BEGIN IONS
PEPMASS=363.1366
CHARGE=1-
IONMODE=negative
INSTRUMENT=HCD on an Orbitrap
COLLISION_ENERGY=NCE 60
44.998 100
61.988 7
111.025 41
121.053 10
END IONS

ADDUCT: [M+HCOO]-
NEUTRAL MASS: 318.1380
FORMULA: C17H19FN2O3
PRECURSOR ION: C18H20FN2O5-
FRAGMENTS: 121.053 C7H7NO-
GROUPS: methoxy, urea, benzene ring, aryl fluoride
SMILES: C(COc1ccc(F)cc1)NC(=O)Nc1cc(C)ccc1OC
